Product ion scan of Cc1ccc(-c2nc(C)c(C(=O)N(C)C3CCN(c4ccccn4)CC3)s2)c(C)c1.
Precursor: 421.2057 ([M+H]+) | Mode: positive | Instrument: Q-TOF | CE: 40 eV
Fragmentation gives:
70.9947: 0.02 / 78.0334: 0.02 / 107.0606: 0.59 / 133.0764: 0.06 / 161.1078: 0.24 / 189.0369: 0.03 / 202.0689: 0.78 / 204.0670: 0.05 / 230.0638: 1.00 / 232.0616: 0.08
CCS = 211.9
